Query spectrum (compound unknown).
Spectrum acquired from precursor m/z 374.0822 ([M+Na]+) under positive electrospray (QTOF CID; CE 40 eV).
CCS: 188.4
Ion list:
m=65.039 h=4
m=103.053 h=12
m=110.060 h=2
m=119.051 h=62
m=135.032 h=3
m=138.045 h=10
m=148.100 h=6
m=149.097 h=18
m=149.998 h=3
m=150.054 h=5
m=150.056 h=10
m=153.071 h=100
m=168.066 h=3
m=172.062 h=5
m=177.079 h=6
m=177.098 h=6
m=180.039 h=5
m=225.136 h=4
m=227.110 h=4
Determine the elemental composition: C17H18FNO4S
State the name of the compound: N-[1-(3-fluoro-4-methoxyphenyl)ethyl]-2,3-dihydro-1-benzofuran-5-sulfonamide
Enter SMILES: COc1ccc(C(C)NS(=O)(=O)c2ccc3c(c2)CCO3)cc1F
